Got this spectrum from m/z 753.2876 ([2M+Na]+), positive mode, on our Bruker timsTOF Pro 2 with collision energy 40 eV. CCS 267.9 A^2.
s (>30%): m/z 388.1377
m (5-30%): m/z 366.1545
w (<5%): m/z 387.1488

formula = C19H19N5O3
fragments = 388.1377 C19H19N5NaO3+
